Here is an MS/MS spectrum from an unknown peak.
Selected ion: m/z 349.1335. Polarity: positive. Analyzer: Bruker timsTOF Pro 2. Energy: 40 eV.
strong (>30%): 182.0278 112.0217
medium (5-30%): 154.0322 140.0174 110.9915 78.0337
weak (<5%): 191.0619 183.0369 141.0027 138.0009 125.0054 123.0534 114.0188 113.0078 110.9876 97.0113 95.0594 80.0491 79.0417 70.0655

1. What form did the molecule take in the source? [M+H]+
2. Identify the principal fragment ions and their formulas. 182.0278 C8H8NO2S+, 140.0174 C6H6NOS+, 112.0217 C5H6NS+
3. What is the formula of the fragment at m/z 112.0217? C5H6NS+
4. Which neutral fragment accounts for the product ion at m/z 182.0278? C8H13N3O
5. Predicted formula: C16H20N4O3S
6. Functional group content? amide, pyrrolidine, thiophene
7. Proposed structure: CCc1nc(C2CCCN2C(=O)c2ccc(CNC(C)=O)s2)no1
